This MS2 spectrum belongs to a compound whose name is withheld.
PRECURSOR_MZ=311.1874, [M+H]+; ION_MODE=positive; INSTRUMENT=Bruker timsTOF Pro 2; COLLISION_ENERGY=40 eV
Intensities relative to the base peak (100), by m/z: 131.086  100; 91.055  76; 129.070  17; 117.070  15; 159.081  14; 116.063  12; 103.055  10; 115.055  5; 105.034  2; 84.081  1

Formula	C18H22N4O
Smiles	O=C(N1CCC(n2ccnn2)CC1)C1(Cc2ccccc2)CC1
